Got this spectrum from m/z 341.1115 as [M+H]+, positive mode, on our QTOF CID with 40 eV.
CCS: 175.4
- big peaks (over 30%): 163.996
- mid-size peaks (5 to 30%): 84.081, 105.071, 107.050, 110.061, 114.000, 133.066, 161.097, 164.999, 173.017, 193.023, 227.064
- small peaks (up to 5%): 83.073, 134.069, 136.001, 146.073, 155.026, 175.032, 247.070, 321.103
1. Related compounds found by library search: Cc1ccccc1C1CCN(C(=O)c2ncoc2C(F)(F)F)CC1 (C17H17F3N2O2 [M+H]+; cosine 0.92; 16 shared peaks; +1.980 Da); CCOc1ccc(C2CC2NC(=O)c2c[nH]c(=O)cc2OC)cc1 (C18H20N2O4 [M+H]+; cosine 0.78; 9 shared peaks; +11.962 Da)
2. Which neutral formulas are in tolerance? C16H15F3N2O3 (+2.2 ppm), C15H20ClF3O3 (-3.2 ppm), C14H26ClO3PS (+4.0 ppm), C14H20N4O2S2 (+4.3 ppm); 89 CHNOPSFCl formulas within 10 ppm
3. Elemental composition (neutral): C16H15F3N2O3
4. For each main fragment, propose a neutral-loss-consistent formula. 247.070 C10H10F3N2O2+; 193.023 C6H4F3N2O2+; 163.996 C5HF3NO2+; 146.073 C10H10O+; 84.081 C5H10N+
5. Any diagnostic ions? 84.081 = tetrahydropyridinium (piperidine type)
6. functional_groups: amide; phenol; benzene ring; piperidine; trifluoromethyl
7. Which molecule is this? 4-{1-[5-(trifluoromethyl)-1,3-oxazole-4-carbonyl]piperidin-4-yl}phenol
8. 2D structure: O=C(c1ncoc1C(F)(F)F)N1CCC(c2ccc(O)cc2)CC1
